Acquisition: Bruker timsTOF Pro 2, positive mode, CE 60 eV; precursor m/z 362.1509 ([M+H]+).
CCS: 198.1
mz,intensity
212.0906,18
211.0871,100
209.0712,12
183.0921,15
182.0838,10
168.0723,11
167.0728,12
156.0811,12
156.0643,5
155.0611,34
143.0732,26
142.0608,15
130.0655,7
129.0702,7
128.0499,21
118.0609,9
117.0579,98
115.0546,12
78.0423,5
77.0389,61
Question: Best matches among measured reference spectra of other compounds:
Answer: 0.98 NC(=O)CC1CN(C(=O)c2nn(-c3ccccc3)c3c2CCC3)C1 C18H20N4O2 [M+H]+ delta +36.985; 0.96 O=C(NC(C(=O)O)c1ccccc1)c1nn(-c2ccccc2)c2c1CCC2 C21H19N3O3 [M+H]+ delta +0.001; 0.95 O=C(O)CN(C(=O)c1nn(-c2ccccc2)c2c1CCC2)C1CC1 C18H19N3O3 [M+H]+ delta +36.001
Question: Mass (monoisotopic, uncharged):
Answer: 361.1426
Question: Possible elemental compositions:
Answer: C15H25Cl2N5O (0.0 ppm), C21H19N3O3 (+2.7 ppm), C19H21F2N3S (+3.3 ppm), C17H25ClFNO4 (-5.5 ppm), C12H26F2N3O3PS (+9.9 ppm); 81 CHNOPSFCl formulas within 10 ppm
Question: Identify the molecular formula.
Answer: C21H19N3O3
Question: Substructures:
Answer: ester, amide, benzene ring, pyrazole
Question: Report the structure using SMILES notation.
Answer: CC(=O)Nc1ccc(OC(=O)c2nn(-c3ccccc3)c3c2CCC3)cc1
